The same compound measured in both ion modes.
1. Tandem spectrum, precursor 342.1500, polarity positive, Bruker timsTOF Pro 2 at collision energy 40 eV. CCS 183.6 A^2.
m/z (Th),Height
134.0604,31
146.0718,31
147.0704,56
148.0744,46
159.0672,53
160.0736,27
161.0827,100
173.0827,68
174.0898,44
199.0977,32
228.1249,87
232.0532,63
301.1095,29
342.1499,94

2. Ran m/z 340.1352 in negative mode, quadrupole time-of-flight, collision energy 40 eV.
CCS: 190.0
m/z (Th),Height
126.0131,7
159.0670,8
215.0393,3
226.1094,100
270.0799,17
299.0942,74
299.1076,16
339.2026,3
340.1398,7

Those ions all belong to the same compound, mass 341.1427 from 342.1500 as [M+H]+, 341.1425 from 340.1352 as [M-H]-.
Suggest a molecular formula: C16H19N7S
What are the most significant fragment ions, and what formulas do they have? from the [M+H]+ precursor, 232.0532 C9H8N6S+; 174.0898 C9H10N4+; 161.0827 C8H9N4+; 148.0744 C7H8N4+; 146.0718 C8H8N3+
Proposed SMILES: [nH]1ccc2c(Sc3nnc(C4CCNCC4)n3C3CC3)ncnc12
Compound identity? 4-(4-cyclopropyl-5-{7H-pyrrolo[2,3-d]pyrimidin-4-ylsulfanyl}-4H-1,2,4-triazol-3-yl)piperidine
